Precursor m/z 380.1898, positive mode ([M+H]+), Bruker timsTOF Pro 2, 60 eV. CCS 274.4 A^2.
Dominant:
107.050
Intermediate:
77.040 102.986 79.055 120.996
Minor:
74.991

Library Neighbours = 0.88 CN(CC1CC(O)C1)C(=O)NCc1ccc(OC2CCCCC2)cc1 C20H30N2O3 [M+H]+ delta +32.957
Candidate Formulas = C20H27ClFN3O (-0.4 ppm), C13H26F5N5S (-1.0 ppm), C20H29NO4S (+2.1 ppm); 59 CHNOPSFCl formulas within 10 ppm
Formula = C20H29NO4S
Precursor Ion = C20H30NO4S+
Smiles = O=C(CCS(=O)(=O)C1CCCC1)NCc1ccccc1OC1CCCC1
